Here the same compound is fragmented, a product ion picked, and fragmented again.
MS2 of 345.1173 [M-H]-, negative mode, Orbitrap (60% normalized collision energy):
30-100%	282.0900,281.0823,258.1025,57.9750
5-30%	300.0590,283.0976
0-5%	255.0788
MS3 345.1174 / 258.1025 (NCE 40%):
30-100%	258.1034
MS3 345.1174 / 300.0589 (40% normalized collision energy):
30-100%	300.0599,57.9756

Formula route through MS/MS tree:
C20H17N4S-, minus C3H5NS gives C17H12N3-
C20H17N4S-, minus C2H7N gives C18H10N3S-
FORMULA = C20H18N4S
SMILES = CCNC(=S)Nc1ccc(-c2nccc3c2[nH]c2ccccc23)cc1
